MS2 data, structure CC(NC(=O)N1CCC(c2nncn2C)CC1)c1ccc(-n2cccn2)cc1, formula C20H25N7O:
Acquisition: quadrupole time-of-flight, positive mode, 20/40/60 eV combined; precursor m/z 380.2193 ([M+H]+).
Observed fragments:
171.092 = 1.00; 193.109 = 0.65; 210.136 = 0.47; 144.081 = 0.13; 150.103 = 0.10; 130.066 = 0.06; 117.071 = 0.06; 103.055 = 0.05; 156.069 = 0.05; 380.219 = 0.04; 154.066 = 0.03; 143.074 = 0.03; 127.054 = 0.02; 115.054 = 0.02; 129.056 = 0.02
Ion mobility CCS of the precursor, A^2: 184.5
